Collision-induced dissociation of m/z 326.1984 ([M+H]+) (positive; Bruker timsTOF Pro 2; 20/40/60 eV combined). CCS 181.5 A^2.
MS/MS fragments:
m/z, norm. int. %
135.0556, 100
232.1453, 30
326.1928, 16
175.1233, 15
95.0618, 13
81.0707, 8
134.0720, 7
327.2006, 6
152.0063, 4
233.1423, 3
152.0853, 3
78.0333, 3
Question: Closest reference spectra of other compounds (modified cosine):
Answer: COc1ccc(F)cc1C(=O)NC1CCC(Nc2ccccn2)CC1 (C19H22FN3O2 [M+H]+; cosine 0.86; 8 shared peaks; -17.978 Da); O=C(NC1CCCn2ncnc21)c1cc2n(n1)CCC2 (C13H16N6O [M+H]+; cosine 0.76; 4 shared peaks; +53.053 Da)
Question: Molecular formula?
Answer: C18H23N5O
Question: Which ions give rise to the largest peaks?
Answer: 232.1453 C13H18N3O+, 175.1233 C11H15N2+, 135.0556 C7H7N2O+, 95.0618 C5H7N2+, 81.0707 C6H9+
Question: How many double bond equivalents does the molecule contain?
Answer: 10
Question: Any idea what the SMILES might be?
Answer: O=C(NC1CCC(Nc2ccccn2)CC1)c1cc2n(n1)CCC2
